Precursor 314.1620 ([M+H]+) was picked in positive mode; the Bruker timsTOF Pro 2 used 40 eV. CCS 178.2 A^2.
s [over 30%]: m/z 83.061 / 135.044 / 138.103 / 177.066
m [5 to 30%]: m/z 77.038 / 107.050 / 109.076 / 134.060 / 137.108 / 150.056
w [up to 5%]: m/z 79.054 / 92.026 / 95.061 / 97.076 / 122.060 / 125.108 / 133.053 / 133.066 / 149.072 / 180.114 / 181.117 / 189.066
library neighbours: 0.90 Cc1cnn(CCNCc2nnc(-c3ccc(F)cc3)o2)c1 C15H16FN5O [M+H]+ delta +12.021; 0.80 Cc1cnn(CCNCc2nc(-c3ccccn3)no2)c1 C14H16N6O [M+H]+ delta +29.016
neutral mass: 313.1539
candidate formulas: C16H19N5O2 (+2.7 ppm), C10H21F2N5O4 (-4.6 ppm), C10H24ClN5O4 (+9.7 ppm); 27 CHNOPSFCl formulas within 10 ppm
formula: C16H19N5O2
fragments: 177.066 C9H9N2O2+, 138.103 C7H12N3+, 109.076 C6H9N2+, 107.050 C7H7O+, 83.061 C4H7N2+
groups: methoxy; secondary amine; benzene ring; pyrazole
smiles: COc1ccc(-c2nnc(CNCCn3cc(C)cn3)o2)cc1
name: {[5-(4-methoxyphenyl)-1,3,4-oxadiazol-2-yl]methyl}[2-(4-methyl-1H-pyrazol-1-yl)ethyl]amine
